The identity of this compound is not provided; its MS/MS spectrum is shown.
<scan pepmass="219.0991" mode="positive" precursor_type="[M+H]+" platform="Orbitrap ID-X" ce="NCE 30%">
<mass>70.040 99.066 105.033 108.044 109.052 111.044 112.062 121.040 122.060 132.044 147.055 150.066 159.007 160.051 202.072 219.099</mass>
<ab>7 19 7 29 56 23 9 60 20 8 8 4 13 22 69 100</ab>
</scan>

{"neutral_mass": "218.0916", "fragments": "202.072 C9H8N5O+; 121.040 C6H5N2O+; 112.062 C3H6N5+; 99.066 C3H7N4+", "neutral_losses": "H3N (ammonia) to 202.072", "formula": "C9H10N6O", "rdbe": "8", "smiles": "Nc1n[nH]c(N)c1N=Nc1ccc(O)cc1"}
